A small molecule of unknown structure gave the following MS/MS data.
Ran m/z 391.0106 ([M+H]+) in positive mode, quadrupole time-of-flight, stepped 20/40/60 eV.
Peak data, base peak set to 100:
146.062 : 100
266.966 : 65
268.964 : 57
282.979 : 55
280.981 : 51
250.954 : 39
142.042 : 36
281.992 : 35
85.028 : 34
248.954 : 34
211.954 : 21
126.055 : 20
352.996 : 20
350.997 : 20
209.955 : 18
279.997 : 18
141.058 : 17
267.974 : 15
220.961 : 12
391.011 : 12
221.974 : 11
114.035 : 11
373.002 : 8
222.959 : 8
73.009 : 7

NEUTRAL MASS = 390.0027
PRECURSOR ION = C14H14BrF2N2O4+
FRAGMENTS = 350.997 C14H12BrN2O4+, 281.992 C12H10BrFNO+, 280.981 C12H10BrO3+, 126.055 C6H8NO2+, 85.028 C4H5O2+
FORMULA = C14H13BrF2N2O4
RDBE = 8
GROUPS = ester; methoxy; urea; benzene ring; aryl bromide
SMILES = COC(=O)C1=C(C)NC(=O)NC1c1cc(Br)ccc1OC(F)F
